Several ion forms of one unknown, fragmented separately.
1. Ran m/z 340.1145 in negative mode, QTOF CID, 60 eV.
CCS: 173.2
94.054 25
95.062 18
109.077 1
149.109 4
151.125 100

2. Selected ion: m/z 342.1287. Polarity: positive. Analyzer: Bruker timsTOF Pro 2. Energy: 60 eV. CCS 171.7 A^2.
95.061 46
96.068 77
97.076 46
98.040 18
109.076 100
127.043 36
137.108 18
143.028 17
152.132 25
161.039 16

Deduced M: 341.1218 from 340.1145 as [M-H]-, 341.1214 from 342.1287 as [M+H]+.
1. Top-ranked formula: C15H20FN3O3S
2. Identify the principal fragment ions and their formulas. from the [M-H]- precursor, 149.109 C9H13N2-; 95.062 C5H7N2-; 94.054 C5H6N2-
3. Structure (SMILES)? O=S(=O)(Nc1c(O)cccc1F)c1c(C)nn(CC(C)C)c1C
4. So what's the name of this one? N-(2-fluoro-6-hydroxyphenyl)-3,5-dimethyl-1-(2-methylpropyl)-1H-pyrazole-4-sulfonamide
